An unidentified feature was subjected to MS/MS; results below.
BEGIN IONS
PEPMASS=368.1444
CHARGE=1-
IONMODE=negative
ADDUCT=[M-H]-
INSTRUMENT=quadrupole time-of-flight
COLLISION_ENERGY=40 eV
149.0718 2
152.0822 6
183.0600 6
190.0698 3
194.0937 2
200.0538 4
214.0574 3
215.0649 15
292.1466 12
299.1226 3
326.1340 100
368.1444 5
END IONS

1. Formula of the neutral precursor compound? C20H23N3O2S
2. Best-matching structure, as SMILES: CC(=O)N1CCCCC1C(=O)Nc1nc(-c2ccc3c(c2)CCC3)cs1
